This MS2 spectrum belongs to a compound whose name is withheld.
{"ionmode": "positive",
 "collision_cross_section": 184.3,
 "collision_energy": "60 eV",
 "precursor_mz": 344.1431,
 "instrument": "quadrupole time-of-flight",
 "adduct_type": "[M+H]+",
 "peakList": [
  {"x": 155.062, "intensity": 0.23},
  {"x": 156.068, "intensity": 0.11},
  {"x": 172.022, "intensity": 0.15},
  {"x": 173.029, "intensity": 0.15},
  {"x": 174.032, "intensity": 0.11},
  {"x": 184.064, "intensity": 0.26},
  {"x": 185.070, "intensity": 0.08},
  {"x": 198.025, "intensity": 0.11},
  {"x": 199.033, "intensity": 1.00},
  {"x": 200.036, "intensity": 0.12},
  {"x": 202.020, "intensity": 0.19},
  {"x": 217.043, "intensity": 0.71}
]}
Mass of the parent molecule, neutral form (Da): 343.1354
Q: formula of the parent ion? C18H22N3O2S+
Note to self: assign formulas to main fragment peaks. 217.043 C11H9N2OS+, 202.020 C10H6N2OS+, 199.033 C11H7N2S+, 184.064 C11H8N2O+, 172.022 C10H6NS+
Which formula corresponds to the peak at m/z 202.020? C10H6N2OS+
Neutral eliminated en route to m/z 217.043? C7H13NO
What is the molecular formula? C18H21N3O2S
Number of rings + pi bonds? 10
Annotated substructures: alcohol; urea; pyridine; piperidine; pyrrolidine; thiophene
Annotation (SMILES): Cc1cc(-c2ncccc2NC(=O)N2C3CCC2CC(O)C3)cs1
What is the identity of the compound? 3-hydroxy-N-[2-(5-methylthiophen-3-yl)pyridin-3-yl]-8-azabicyclo[3.2.1]octane-8-carboxamide
